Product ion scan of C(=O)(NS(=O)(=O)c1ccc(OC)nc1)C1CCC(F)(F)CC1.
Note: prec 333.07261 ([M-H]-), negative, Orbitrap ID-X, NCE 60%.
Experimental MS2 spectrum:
strong (>30%): 198.98105 187.01755 172.00685 119.02451 109.01640 94.02927 41.99806
medium (5-30%): 313.06580 241.02806 135.01941 108.04513 108.03239
